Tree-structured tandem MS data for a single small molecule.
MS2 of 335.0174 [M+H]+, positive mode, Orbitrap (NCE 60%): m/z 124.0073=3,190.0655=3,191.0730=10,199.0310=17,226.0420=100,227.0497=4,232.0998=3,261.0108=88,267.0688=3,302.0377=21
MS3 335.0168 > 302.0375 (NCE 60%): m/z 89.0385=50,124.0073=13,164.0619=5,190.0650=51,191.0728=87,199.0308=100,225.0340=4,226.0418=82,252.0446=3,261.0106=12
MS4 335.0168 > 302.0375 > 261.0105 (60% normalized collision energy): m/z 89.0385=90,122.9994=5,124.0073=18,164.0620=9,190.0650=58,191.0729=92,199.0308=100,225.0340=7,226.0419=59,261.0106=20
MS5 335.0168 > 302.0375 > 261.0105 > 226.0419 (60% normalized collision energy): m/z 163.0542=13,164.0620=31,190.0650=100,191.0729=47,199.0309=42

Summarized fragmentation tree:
C16H13Cl2N2S+ -(HS)-> C16H12Cl2N2+ -(C2H3N)-> C14H9Cl2N+ -(Cl)-> C14H9ClN+
Neutral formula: C16H12Cl2N2S
Assigned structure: CN1C(=S)CN=C(c2ccccc2Cl)c2cc(Cl)ccc21
